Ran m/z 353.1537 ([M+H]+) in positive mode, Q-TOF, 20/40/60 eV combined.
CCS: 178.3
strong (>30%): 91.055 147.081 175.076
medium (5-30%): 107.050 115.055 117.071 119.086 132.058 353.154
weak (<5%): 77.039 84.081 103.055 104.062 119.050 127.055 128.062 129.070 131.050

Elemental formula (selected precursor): C17H25N2O4S+
What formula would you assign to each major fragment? 175.076 C11H11O2+; 147.081 C10H11O+; 132.058 C9H8O+; 119.086 C9H11+; 91.055 C7H7+
Which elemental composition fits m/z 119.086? C9H11+
Formula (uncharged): C17H24N2O4S
Equivalents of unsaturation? 7
SMILES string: COc1ccccc1C1(C(=O)NC2CCN(S(C)(=O)=O)CC2)CC1
